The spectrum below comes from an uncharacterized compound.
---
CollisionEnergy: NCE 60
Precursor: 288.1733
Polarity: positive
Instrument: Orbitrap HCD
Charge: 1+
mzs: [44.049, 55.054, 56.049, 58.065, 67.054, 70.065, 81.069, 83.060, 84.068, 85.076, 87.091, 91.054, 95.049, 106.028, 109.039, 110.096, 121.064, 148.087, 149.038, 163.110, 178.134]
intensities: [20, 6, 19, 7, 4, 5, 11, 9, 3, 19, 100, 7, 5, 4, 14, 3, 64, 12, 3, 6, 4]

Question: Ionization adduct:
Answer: [M+H]+
Question: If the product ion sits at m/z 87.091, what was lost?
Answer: C9H15NO2S
Question: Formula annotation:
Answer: C13H25N3O2S
Question: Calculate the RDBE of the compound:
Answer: 3
Question: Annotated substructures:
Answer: secondary amine; sulfonamide; piperidine; piperazine
Question: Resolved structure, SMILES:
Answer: C1CCC(C2CCC2)N(S(=O)(=O)N2CCNCC2)C1
